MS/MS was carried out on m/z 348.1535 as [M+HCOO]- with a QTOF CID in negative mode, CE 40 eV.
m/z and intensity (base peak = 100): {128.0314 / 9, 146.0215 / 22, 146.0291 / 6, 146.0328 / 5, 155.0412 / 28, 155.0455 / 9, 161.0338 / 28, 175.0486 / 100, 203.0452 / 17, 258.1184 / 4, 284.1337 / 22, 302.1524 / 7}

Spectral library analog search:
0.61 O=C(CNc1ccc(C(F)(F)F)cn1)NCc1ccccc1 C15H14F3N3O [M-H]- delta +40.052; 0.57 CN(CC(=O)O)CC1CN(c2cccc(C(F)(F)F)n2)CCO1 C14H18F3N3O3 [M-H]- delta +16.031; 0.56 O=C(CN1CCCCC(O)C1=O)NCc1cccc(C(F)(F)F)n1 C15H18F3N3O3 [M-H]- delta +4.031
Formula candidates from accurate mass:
C8H22FN5O6 (-0.4 ppm), C14H20F3N3O (-1.8 ppm), C17H19F2N3 (+2.0 ppm), C9H18FN9O2 (-4.8 ppm), C12H22FN5OS (+7.9 ppm); 21 CHNOPSFCl formulas within 10 ppm
What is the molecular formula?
C14H20F3N3O
Report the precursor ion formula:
C15H21F3N3O3-
Detected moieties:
alcohol, tertiary amine, pyridine, piperidine, trifluoromethyl
Any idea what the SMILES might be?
OC(CNc1cccc(C(F)(F)F)n1)CN1CCCCC1
